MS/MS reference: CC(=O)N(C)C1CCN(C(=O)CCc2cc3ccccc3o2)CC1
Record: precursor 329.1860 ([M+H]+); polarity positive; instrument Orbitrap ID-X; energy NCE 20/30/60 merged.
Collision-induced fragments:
(55.054, 22) C4H7+, (56.049, 26) C3H6N+, (84.081, 100) C5H10N+, (131.049, 61) C9H7O+, (157.134, 80) C8H17N2O+, (256.133, 11) C16H18NO2+, (287.176, 14) C17H23N2O2+, (329.186, 58) C19H25N2O3+
